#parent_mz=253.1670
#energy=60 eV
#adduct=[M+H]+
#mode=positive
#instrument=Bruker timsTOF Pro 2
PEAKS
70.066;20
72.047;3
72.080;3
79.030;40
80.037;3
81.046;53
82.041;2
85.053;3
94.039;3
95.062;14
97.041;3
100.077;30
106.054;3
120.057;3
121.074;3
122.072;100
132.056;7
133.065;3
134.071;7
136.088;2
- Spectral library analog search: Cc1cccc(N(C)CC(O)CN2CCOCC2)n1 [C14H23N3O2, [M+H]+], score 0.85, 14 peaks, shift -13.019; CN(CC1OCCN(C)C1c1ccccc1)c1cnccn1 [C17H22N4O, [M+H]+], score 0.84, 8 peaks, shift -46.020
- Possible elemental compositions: C9H21FN4O3 (-0.2 ppm), C10H25N2O3P (-2.2 ppm), C12H20N4O2 (+4.4 ppm), C7H21ClN8 (+7.7 ppm), C11H24O6 (+9.7 ppm); 7 CHNOPSFCl formulas within 10 ppm
- Proposed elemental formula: C12H20N4O2
- Class-specific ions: 100.077 = methylene-morpholinium
- Translate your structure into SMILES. CN(CC(O)CN1CCOCC1)c1cnccn1
- Compound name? 1-[methyl(pyrazin-2-yl)amino]-3-(morpholin-4-yl)propan-2-ol
